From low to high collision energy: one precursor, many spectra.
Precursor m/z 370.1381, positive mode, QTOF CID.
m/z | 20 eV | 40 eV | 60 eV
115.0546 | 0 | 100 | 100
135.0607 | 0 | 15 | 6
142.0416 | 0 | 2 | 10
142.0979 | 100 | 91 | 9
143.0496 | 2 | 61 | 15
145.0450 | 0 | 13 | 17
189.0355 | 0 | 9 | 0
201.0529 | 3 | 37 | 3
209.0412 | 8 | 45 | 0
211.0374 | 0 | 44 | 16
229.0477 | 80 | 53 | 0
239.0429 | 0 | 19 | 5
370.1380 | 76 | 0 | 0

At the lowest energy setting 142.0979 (C6H12N3O+) is the base peak; at the highest, 115.0546 (C9H7+) is.
ADDUCT	[M+H]+
FRAGMENTS	229.0477 C11H8F3O2+, 211.0374 C11H6F3O+, 209.0412 C11H7F2O2+, 201.0529 C10H8F3O+, 143.0496 C10H7O+, 142.0979 C6H12N3O+, 115.0546 C9H7+
FORMULA	C17H18F3N3O3
SMILES	FC(F)(F)Oc1ccc(C2CC2C(=O)N2CCN3C(=O)NCC3C2)cc1
NAME	7-{2-[4-(trifluoromethoxy)phenyl]cyclopropanecarbonyl}-octahydroimidazo[1,5-a]pyrazin-3-one
